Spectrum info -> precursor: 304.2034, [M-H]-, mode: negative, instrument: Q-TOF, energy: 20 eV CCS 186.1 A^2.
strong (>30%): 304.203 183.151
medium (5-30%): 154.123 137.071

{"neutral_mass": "305.2103", "formula": "C17H27N3O2", "fragments": "183.151 C10H19N2O-, 154.123 C9H16NO-, 137.071 C7H9N2O-", "smiles": "Cc1c[nH]c(=O)c(CNC(=O)C(CN)C2CCCCCC2)c1", "name": "3-amino-2-cycloheptyl-N-[(5-methyl-2-oxo-1,2-dihydropyridin-3-yl)methyl]propanamide"}
